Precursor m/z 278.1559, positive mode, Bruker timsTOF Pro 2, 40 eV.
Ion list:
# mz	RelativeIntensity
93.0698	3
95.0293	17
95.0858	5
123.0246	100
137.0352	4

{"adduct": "[M+H-H2O]+", "neutral_mass": "295.1584", "precursor_ion": "C16H21FNO2+", "fragments": "123.0246 C7H4FO+, 95.0858 C7H11+, 95.0293 C6H4F+", "formula": "C16H22FNO3", "rdbe": "6", "groups": "amide, alcohol, benzene ring, aryl fluoride", "smiles": "CC(C)(CNC(=O)c1cccc(F)c1)C1(O)CCOCC1"}
